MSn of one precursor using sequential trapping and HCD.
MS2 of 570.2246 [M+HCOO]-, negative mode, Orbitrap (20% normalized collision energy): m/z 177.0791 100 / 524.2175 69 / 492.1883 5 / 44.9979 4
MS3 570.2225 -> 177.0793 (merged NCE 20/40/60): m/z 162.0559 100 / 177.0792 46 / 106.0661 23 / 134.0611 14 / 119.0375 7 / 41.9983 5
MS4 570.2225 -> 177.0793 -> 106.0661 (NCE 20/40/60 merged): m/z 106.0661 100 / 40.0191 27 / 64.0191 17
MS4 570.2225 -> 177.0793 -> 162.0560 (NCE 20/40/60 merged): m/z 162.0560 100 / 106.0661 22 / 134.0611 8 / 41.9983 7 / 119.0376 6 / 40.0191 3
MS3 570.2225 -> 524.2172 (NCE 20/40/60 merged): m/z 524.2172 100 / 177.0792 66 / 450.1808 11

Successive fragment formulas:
C32H32N3O7- -(C22H21N2O5)-> C10H11NO2- -(C3H3O2)-> C7H8N-
C32H32N3O7- -(C22H21N2O5)-> C10H11NO2- -(CH3)-> C9H8NO2-
C32H32N3O7- -(CH2O2)-> C31H30N3O5-
1. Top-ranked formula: C31H31N3O5
2. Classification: Benzodiazines
3. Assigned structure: COc1ccc(C2Nc3ccccc3C(=O)N2Cc2ccco2)cc1COc1c(C)cc(NC(C)=O)cc1C
